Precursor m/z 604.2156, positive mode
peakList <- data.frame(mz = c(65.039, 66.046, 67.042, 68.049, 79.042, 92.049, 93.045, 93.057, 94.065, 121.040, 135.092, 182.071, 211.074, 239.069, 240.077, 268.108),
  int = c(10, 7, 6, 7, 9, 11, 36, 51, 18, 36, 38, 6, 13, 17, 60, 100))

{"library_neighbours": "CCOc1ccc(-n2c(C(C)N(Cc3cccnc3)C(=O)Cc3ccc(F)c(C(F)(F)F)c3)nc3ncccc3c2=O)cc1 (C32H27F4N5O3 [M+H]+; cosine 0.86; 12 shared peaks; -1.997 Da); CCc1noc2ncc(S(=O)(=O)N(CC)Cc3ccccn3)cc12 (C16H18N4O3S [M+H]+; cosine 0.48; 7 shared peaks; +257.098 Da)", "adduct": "[M+H]+", "neutral_mass": "603.2093", "formula": "C32H28F3N5O4", "smiles": "CCOc1ccc(-n2c(C(C)N(Cc3cccnc3)C(=O)Cc3ccc(OC(F)(F)F)cc3)nc3ncccc3c2=O)cc1", "instrument": "Orbitrap ID-X, MSn scans merged into one pseudo-MS2", "collision_energy": "stepped or merged NCE 20/30/40/60"}
